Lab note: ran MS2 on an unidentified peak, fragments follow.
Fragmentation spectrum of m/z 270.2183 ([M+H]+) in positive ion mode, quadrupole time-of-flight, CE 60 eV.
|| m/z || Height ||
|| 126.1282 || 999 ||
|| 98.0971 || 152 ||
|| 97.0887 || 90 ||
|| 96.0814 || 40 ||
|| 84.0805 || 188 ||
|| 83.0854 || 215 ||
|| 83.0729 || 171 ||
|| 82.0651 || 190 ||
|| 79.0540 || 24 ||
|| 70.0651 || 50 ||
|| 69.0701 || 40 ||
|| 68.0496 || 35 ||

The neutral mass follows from [M+H]+ as 270.2183 - 1.0073 = 269.2110 Da.
Formula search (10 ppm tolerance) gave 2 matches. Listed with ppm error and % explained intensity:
C14H27N3O2 +2.6 ppm, 100%
C7H24FN9O +8.3 ppm, 0%
m/z 126.1282: C8H16N+ (C14H27N3O2); unassigned (C7H24FN9O).
Looks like C14H27N3O2 is the answer: fragments fit, +2.6 ppm, RDBE 3.
Formulas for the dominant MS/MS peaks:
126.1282 C8H16N+, loss of C6H12N2O2
98.0971 C6H12N+, loss of C8H16N2O2
97.0887 C6H11N+, loss of C8H17N2O2
96.0814 C6H10N+, loss of C8H18N2O2
84.0805 C5H10N+, loss of C9H18N2O2; tetrahydropyridinium (piperidine type)
83.0854 C6H11+, loss of C8H17N3O2
83.0729 C5H9N+, loss of C9H19N2O2
82.0651 C5H8N+, loss of C9H20N2O2
70.0651 C4H8N+, loss of C10H20N2O2
These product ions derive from O=C(CN(CC)C(=O)CN1CCCC(CC)C1)NC, molecular formula C14H27N3O2.
